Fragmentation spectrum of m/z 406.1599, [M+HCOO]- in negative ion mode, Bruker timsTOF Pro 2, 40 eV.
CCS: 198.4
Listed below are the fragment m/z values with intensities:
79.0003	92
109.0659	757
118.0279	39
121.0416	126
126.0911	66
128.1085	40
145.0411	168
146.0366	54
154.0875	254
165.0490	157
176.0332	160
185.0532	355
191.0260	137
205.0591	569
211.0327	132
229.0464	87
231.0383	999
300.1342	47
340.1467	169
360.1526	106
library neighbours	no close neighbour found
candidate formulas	C12H28ClN3O7 (+0.3 ppm), C16H22F3N3O3 (+1.0 ppm), C9H28ClN9S2 (+5.4 ppm), C24H24ClN (+5.5 ppm); 66 CHNOPSFCl formulas within 10 ppm
formula	C16H22F3N3O3
fragments	231.0383 C9H6F3N2O2-, 205.0591 C8H8F3N2O-, 109.0659 C7H9O-
name	3-[2-(hydroxymethyl)cyclohexyl]-1-{[2-(2,2,2-trifluoroethoxy)pyridin-4-yl]methyl}urea
smiles	O=C(NCc1ccnc(OCC(F)(F)F)c1)NC1CCCCC1CO
